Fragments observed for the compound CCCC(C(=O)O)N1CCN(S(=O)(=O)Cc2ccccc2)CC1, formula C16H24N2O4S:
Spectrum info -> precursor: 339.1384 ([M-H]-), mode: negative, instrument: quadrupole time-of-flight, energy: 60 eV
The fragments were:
183.010: 100 / 91.981: 72 / 64.970: 57 / 185.128: 38 / 119.050: 33 / 175.054: 10 / 183.111: 9 / 185.133: 7
CCS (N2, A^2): 188.4
